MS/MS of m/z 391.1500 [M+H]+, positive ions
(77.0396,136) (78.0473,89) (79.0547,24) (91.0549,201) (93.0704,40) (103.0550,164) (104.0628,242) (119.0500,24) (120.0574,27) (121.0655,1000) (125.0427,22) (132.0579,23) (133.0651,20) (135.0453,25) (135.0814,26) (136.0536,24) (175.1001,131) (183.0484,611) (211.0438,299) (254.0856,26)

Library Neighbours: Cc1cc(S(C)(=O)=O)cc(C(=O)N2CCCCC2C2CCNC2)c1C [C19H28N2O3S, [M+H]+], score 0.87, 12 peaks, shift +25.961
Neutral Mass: 390.1413
Formula: C20H23FN2O3S
Fragments: 211.0438 C10H11O3S+
Smiles: Cc1cc(S(C)(=O)=O)cc(C(=O)N2CCNCC2c2cccc(F)c2)c1C
Name: 2-(3-fluorophenyl)-1-(5-methanesulfonyl-2,3-dimethylbenzoyl)piperazine
Instrument: Bruker timsTOF Pro 2
Collision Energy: 60 eV
